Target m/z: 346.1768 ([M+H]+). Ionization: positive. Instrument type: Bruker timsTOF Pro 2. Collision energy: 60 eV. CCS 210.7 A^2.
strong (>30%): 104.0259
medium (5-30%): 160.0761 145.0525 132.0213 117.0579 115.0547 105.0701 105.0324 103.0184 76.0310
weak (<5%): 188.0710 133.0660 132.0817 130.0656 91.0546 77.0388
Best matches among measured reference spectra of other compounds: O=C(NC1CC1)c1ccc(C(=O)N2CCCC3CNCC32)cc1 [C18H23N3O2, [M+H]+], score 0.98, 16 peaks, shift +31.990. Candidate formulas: C13H26F3N3O2S (-0.8 ppm), C18H23N3O4 (+1.9 ppm), C15H27ClF3NO2 (+3.7 ppm), C18H23F4NO (-5.9 ppm); 47 CHNOPSFCl formulas within 10 ppm. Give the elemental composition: C18H23N3O4. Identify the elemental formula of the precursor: C18H24N3O4+. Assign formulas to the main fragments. 160.0761 C10H10NO+; 145.0525 C9H7NO+; 117.0579 C8H7N+; 103.0184 C7H3O+; 76.0310 C6H4+. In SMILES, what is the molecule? CC(O)C(=O)N1CCN(C(=O)c2ccc(C(=O)NC3CC3)cc2)CC1.
